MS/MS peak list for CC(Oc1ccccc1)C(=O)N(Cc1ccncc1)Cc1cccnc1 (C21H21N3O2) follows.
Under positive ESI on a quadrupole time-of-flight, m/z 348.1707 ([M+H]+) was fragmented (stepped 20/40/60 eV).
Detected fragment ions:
80.050 12 C5H6N+
93.057 74 C6H7N+
106.065 18 C7H8N+
107.068 26
163.087 37 C9H11N2O+
198.103 16 C12H12N3+
348.171 100 C21H22N3O2+
